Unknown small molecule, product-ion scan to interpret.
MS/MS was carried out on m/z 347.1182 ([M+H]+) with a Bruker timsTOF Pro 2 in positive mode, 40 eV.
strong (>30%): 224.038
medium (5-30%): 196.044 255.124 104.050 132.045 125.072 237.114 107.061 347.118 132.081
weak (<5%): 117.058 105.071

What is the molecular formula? C16H18N4O3S. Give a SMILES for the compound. Cc1cc(C)nc(NC(=O)c2cccc(N3CCCS3(=O)=O)c2)n1.
